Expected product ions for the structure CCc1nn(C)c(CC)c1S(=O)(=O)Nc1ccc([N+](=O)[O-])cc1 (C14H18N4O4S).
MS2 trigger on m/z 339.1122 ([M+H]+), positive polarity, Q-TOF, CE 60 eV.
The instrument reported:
137.108 <100.0> <C8H13N2+>
122.084 <31.6> <C7H10N2+>
121.077 <5.1> <C7H9N2+>
109.077 <10.9> <C6H9N2+>
95.061 <3.1> <C5H7N2+>
82.065 <4.6>
Ion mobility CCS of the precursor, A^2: 179.1
